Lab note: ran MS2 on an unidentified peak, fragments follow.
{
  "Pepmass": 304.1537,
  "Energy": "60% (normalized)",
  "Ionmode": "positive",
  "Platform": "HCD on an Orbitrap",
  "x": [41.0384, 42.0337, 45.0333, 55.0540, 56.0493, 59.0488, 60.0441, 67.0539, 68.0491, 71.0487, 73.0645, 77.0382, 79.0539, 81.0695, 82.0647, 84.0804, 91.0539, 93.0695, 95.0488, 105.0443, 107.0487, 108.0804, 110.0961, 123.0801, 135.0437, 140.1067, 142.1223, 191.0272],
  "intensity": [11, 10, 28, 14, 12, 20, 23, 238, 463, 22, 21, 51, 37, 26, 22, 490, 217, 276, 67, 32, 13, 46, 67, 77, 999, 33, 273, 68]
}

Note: [M+H]+ assumed; M = 304.1537 - 1.0073 = 303.1464 Da.
Mass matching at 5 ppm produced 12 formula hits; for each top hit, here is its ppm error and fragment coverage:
C11H22N5O3P +1.3 ppm, 98%
C17H21NO4 -2.1 ppm, 97%
C10H18FN7O3 +3.0 ppm, 98%
Coverage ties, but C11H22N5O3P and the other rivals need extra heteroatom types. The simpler C17H21NO4 is right (-2.1 ppm; RDBE 8).
Fragment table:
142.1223 C8H16NO+, loss of C9H6O3
135.0437 C8H7O2+, loss of C9H15NO2; methylenedioxybenzyl or methoxybenzoyl
93.0695 C7H9+, loss of C10H13NO4
84.0804 C5H10N+, loss of C12H12O4; tetrahydropyridinium (piperidine type)
68.0491 C4H6N+, loss of C13H16O4
Putative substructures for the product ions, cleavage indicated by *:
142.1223 *N1C2CCC1CC(OC)C2
135.0437 *Cc1ccc2c(c1)OCO2
The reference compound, COC1CC2CCC(C1)N2C(=O)Cc1ccc2c(c1)OCO2, has the formula C17H21NO4.
